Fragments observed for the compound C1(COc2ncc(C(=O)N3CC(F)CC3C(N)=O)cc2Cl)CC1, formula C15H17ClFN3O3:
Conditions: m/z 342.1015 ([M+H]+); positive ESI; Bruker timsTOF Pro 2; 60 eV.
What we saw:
72.9833 (615), 88.0551 (494, C4H7FN+), 91.0543 (258), 107.0127 (999), 127.9898 (681, C5H3ClNO+), 135.0441 (680), 155.9844 (788, C6H3ClNO2+), 163.0392 (632)
Collision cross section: 179.1
